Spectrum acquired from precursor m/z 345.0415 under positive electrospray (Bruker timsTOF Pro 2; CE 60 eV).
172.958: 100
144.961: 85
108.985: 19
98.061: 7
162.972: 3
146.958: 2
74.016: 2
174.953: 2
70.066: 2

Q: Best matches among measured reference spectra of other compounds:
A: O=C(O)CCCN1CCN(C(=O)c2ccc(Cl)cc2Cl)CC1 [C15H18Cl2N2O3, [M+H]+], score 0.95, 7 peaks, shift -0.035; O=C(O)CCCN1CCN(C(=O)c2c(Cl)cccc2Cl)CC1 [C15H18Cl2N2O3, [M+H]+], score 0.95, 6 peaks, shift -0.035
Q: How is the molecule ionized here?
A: [M+H]+
Q: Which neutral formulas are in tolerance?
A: C15H14F2O3S2 (-3.0 ppm), C14H14Cl2N2O4 (+3.4 ppm), C9H10FN8O2PS (-7.8 ppm), C15H9ClN4O4 (+8.7 ppm); 130 CHNOPSFCl formulas within 10 ppm
Q: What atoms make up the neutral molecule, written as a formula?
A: C14H14Cl2N2O4
Q: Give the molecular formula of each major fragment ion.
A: 144.961 C6H3Cl2+, 108.985 C6H2Cl+, 98.061 C5H8NO+
Q: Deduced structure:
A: O=C(CNC(=O)c1ccc(Cl)c(Cl)c1)NC1CC(C(=O)O)C1
